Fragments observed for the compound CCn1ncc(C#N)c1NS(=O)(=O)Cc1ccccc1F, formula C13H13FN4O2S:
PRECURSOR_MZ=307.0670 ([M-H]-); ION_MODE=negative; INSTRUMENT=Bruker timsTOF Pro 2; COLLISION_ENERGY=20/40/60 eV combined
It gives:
strong (>30%): 119.0368 [C5H3N4-] 134.0602 307.0676 [C13H12FN4O2S-] 92.0264 90.0105
medium (5-30%): 198.0220 [C6H6N4O2S-] 106.0293 107.0370 91.0310
weak (<5%): 133.0517 [C6H5N4-] 239.0933 64.0077
Collision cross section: 164.3
